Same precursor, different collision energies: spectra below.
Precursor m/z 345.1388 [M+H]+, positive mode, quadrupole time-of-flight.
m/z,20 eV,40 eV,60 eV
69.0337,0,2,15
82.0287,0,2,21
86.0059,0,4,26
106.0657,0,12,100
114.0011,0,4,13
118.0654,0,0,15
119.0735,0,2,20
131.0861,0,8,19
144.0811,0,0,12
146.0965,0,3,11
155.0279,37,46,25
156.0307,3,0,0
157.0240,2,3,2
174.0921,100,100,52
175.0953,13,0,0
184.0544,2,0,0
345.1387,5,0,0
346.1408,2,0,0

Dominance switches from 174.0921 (C11H12NO+) to 106.0657 (C7H8N+) across the collision energy range.
Peak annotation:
174.0921 C11H12NO+, 155.0279 C6H7N2OS+, 146.0965 C10H12N+, 144.0811 C10H10N+, 131.0861 C10H11+, 119.0735 C8H9N+, 118.0654 C8H8N+, 106.0657 C7H8N+
Which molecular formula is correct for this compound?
C17H20N4O2S
Identify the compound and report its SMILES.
CNc1snc(C)c1C(=O)NCc1ccc(N2CCCC2=O)cc1
